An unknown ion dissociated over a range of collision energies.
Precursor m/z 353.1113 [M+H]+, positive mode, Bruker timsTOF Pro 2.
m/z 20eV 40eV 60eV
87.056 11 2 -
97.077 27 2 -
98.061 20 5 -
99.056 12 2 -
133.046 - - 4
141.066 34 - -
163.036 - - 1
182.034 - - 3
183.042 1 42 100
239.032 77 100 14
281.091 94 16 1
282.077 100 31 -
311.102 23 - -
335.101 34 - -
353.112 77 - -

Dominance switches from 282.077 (C14H11F3NO2+) to 183.042 (C10H6F3+) across the collision energy range.
Propose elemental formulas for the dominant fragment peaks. 335.101 C17H14F3N2O2+, 311.102 C15H14F3N2O2+, 282.077 C14H11F3NO2+, 281.091 C14H12F3N2O+, 239.032 C12H6F3O2+, 183.042 C10H6F3+, 99.056 C4H7N2O+, 98.061 C5H8NO+
Which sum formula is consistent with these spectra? C17H15F3N2O3
What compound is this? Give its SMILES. O=C1CCN(C(=O)c2ccc(-c3cccc(C(F)(F)F)c3)o2)CCN1
